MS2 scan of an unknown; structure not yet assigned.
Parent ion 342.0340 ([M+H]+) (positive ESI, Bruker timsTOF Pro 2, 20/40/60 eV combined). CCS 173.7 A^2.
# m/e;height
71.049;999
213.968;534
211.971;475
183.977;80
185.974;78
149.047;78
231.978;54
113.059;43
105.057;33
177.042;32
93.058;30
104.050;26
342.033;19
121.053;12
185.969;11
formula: C14H16BrNO4
smiles: c1(Br)cc(NC(=O)CC2CCCO2)c(C)c(C(=O)O)c1
